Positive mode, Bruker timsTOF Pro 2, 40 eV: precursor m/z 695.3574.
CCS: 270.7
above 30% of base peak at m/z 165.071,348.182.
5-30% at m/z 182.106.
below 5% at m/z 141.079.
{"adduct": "[2M+H]+", "formula": "C20H21N5O", "smiles": "O=c1nc(CN2CCN(C3c4ccccc4-c4ccccc43)CC2)[nH][nH]1"}
